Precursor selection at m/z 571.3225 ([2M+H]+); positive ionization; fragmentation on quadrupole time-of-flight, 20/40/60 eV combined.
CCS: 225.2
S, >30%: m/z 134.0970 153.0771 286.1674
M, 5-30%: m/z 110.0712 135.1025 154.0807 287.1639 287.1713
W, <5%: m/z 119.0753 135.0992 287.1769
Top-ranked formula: C15H19N5O. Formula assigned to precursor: C30H39N10O2+. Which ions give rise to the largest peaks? 286.1674 C15H20N5O+, 153.0771 C6H9N4O+, 134.0970 C9H12N+, 110.0712 C5H8N3+. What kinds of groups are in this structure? urea, benzene ring. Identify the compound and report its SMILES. CCn1cnnc1CNC(=O)N1CCc2ccccc2C1. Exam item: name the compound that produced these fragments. N-[(4-ethyl-4H-1,2,4-triazol-3-yl)methyl]-1,2,3,4-tetrahydroisoquinoline-2-carboxamide.
